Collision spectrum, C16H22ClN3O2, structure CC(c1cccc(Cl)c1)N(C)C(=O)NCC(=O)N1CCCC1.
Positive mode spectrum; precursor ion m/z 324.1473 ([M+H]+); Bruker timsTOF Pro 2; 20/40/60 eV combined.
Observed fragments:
72.0810 40 = C4H10N+
77.0389 17 = C6H5+
84.0811 11 = C5H10N+
85.0398 3 = C3H5N2O+
87.0555 3 = C3H7N2O+
98.0604 8 = C5H8NO+
101.0350 11 = C3H5N2O2+
103.0546 59 = C8H7+
112.0759 4 = C6H10NO+
113.0350 6 = C4H5N2O2+
115.0506 11 = C4H7N2O2+
129.1026 100 = C6H13N2O+
139.0313 76 = C8H8Cl+
155.0819 91 = C7H11N2O2+
170.0733 10 = C9H13ClN+
186.1244 5 = C8H16N3O2+
253.0744 26 = C12H14ClN2O2+
CCS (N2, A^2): 178.5
